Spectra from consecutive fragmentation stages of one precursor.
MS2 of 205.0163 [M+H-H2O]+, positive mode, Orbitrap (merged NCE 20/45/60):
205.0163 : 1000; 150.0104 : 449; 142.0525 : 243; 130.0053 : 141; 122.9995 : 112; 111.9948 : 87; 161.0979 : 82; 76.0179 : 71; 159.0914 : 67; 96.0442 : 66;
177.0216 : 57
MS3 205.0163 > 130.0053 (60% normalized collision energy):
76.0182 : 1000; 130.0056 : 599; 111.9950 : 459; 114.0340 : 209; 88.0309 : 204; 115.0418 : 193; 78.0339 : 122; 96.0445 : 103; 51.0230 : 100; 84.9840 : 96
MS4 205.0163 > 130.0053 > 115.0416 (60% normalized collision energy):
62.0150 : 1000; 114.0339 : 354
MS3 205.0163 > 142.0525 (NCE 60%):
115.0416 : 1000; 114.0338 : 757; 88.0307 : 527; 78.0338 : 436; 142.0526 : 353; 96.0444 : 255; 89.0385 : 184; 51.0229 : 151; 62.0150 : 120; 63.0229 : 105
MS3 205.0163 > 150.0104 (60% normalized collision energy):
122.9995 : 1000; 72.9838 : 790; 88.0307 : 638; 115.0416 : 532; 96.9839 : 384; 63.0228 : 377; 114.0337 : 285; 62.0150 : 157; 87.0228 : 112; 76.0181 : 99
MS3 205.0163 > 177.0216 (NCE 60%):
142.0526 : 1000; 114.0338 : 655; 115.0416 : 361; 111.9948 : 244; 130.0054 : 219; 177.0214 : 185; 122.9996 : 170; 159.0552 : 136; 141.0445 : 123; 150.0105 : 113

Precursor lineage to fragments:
C10H6ClN2O+ -(CClO)-> C9H6N2+
C10H6ClN2O+ -(C2HNO)-> C8H5ClN+
C10H6ClN2O+ -(CO)-> C9H6ClN2+
Formula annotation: C10H7ClN2O2
Structure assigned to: 1-(3-chloropyridin-2-yl)-1H-pyrrole-2-carboxylic acid
Inferred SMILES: O=C(O)c1cccn1-c1ncccc1Cl
